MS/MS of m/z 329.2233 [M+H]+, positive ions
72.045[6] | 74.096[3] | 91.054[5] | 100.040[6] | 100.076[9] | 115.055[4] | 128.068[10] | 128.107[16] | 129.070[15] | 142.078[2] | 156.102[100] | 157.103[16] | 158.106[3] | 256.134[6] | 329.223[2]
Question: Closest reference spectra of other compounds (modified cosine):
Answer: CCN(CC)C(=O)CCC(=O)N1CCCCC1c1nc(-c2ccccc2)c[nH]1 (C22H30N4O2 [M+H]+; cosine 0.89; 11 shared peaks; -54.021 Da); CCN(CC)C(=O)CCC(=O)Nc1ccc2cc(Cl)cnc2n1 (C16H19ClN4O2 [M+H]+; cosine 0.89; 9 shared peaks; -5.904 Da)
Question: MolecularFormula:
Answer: C20H28N2O2
Question: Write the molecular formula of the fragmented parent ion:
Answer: C20H29N2O2+
Question: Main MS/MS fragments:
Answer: 256.134 C16H18NO2+; 156.102 C8H14NO2+; 129.070 C10H9+; 128.107 C7H14NO+; 100.076 C5H10NO+; 100.040 C4H6NO2+; 91.054 C7H7+; 72.045 C3H6NO+
Question: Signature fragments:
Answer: 91.054 = benzyl/tropylium
Question: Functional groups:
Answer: amide, benzene ring
Question: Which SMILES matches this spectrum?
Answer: CCN(CC)C(=O)CCC(=O)N1CC2(CCC2)C1c1ccccc1
Question: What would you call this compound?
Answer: N,N-diethyl-4-oxo-4-{1-phenyl-2-azaspiro[3.3]heptan-2-yl}butanamide
Question: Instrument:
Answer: Bruker timsTOF Pro 2
Question: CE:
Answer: stepped 20/40/60 eV
Question: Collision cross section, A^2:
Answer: 183.4
